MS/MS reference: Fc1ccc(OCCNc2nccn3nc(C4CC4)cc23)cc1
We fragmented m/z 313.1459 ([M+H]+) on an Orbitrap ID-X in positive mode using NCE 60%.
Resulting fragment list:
**+++ [30-100%]** 134.0708 173.0819 [C9H9N4+] 201.1132 [C11H13N4+] 146.0709 [C8H8N3+] 174.0897 [C9H10N4+] 135.0786
**++ [5-30%]** 120.0552 [C6H6N3+] 80.0490 107.0599 159.0660 [C8H7N4+] 187.0975 [C10H11N4+] 158.0709 [C9H8N3+]
